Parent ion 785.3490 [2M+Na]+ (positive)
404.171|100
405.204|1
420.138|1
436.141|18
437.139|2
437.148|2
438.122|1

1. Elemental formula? C20H23N5O3
2. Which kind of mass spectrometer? Bruker timsTOF Pro 2
3. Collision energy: 20 eV
4. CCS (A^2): 273.9
